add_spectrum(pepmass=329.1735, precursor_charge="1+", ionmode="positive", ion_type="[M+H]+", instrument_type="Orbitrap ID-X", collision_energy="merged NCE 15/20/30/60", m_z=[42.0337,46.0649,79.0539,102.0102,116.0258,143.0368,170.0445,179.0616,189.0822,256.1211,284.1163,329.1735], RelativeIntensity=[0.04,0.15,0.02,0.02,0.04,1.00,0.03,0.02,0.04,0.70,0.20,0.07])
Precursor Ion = C15H26ClN4O2+
Fragments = 284.1163 C13H19ClN3O2+, 256.1211 C12H19ClN3O+, 143.0368 C6H8ClN2+, 46.0649 C2H8N+, 42.0337 C2H4N+
Formula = C15H25ClN4O2
Smiles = Cc1nn(CC(=O)NC(CC(C)C)C(=O)N(C)C)c(C)c1Cl
